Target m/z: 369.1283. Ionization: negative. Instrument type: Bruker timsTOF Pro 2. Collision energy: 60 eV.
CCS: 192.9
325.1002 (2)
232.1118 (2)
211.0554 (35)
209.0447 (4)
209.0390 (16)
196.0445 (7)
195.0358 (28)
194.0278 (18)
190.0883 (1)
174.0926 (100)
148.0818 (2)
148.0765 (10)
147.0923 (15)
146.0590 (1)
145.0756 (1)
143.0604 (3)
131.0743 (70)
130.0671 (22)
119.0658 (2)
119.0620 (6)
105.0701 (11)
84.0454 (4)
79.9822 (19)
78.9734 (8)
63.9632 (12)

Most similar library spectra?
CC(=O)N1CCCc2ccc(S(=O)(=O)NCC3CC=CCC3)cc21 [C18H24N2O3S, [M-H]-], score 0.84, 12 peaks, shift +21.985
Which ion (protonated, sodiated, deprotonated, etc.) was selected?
[M-H]-
Molecule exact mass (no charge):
370.1351
Assigned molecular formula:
C20H22N2O3S
Key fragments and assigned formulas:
209.0390 C9H9N2O2S-; 195.0358 C9H9NO2S-; 194.0278 C9H8NO2S-; 174.0926 C11H12NO-; 131.0743 C9H9N-; 130.0671 C9H8N-; 79.9822 H2NO2S-; 63.9632 O2S-
Which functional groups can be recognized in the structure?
amide; sulfonamide; benzene ring
Identify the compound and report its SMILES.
CC(=O)N1CCCc2ccc(S(=O)(=O)NCC3Cc4ccccc43)cc21
Identify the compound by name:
1-acetyl-N-({bicyclo[4.2.0]octa-1,3,5-trien-7-yl}methyl)-1,2,3,4-tetrahydroquinoline-7-sulfonamide
